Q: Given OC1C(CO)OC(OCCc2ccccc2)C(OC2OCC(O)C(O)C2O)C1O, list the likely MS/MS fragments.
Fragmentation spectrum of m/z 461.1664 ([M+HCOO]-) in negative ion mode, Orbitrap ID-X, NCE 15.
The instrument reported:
strong (>30%): 149.0452 415.1591
medium (5-30%): 89.0241 101.0241 131.0347 461.1650
weak (<5%): 44.9978 119.0347 161.0451 179.0555 191.0554 311.0967
